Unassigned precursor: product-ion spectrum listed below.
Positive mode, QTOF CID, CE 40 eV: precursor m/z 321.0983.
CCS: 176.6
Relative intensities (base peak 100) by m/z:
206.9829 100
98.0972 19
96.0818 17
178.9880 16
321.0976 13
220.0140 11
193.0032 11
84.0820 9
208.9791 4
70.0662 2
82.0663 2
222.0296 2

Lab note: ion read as [M+H]+, so M = 321.0983 - 1.0073 = 320.0910 Da.
Taking C14H16ClF3N2O from the 73 candidates at 10 ppm (+2.2 ppm error, RDBE 6).
Interpreting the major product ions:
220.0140 C9H6ClF3N+, loss of C5H11NO
206.9829 C8H3ClF3O+, loss of C6H14N2
178.9880 C7H3ClF3+, loss of C7H14N2O
98.0972 C6H12N+, loss of C8H5ClF3NO
96.0818 C6H10N+, loss of C8H7ClF3NO
84.0820 C5H10N+, loss of C9H7ClF3NO
Interpreted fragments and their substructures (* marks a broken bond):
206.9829 *C(=O)c1cc(Cl)cc(C(F)(F)F)c1
178.9880 *c1cc(Cl)cc(C(F)(F)F)c1
98.0972 *CC1CCN(C)C1
96.0818 *CC1CCN(C)C1
The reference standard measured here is 3-chloro-N-[(1-methylpyrrolidin-3-yl)methyl]-5-(trifluoromethyl)benzamide, C14H16ClF3N2O, c1c(C(=O)NCC2CCN(C)C2)cc(Cl)cc1C(F)(F)F.
Isomers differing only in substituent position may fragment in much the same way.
